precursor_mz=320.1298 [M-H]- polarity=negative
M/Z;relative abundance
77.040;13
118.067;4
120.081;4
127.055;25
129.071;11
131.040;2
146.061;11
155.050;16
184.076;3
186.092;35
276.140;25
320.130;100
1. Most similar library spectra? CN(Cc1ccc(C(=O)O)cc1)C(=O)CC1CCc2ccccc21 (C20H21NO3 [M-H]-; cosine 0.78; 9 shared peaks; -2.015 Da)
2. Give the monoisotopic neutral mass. 321.1365
3. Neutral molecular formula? C20H19NO3
4. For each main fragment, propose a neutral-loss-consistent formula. 276.140 C19H18NO-; 186.092 C12H12NO-; 155.050 C11H7O-; 146.061 C9H8NO-; 129.071 C10H9-; 127.055 C10H7-; 120.081 C8H10N-; 77.040 C6H5-
5. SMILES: CN(Cc1ccc(C(=O)O)cc1)C(=O)C1C2Cc3ccccc3C21
6. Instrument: Bruker timsTOF Pro 2
7. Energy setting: stepped 20/40/60 eV
8. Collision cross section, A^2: 185.9
